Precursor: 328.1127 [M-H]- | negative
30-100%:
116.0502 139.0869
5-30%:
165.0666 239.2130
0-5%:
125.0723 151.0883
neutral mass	329.1198
candidate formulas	C11H18F3N3O5 (+0.4 ppm), C17H19N3O2S (+0.5 ppm), C14H20FN3O3S (-2.9 ppm), C22H16FNO (-4.9 ppm), C12H25FNO4PS (-8.0 ppm); 54 CHNOPSFCl formulas within 10 ppm
formula	C17H19N3O2S
precursor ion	C17H18N3O2S-
rdbe	10
groups	amide, thioether, benzene ring, indole
smiles	O=C(NCC1CC1)C1CSCN1C(=O)c1c[nH]c2ccccc12
instrument	Bruker timsTOF Pro 2
collision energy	40 eV
ccs	184.1
